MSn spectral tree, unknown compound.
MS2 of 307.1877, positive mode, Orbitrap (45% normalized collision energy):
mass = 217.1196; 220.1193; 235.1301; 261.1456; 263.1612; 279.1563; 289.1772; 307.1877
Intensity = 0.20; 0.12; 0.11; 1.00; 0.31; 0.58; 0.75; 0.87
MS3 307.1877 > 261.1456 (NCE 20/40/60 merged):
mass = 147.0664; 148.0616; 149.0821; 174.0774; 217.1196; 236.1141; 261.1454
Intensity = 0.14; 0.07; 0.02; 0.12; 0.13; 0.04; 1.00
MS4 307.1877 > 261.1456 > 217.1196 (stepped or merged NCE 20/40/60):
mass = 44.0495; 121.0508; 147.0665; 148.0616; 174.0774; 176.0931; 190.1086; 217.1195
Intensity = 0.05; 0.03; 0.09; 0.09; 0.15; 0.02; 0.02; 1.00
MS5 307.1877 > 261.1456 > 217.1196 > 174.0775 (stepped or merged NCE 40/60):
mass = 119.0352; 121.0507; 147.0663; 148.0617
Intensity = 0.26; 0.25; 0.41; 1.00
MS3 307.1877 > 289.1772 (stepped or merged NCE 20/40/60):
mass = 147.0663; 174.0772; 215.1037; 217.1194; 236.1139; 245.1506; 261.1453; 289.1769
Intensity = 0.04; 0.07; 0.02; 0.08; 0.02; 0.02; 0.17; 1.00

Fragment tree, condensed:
C14H23N6O2+ -(C2H6O)-> C12H17N6O+ -(C2H4O)-> C10H13N6+ -(C2H5N)-> C8H8N5+
C14H23N6O2+ -(H2O)-> C14H21N6O+
Determine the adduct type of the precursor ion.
[M+H]+
Proposed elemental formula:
C14H22N6O2
Proposed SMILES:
CCN(CCO)c1nc(N2CCOCC2)c2cnn(C)c2n1
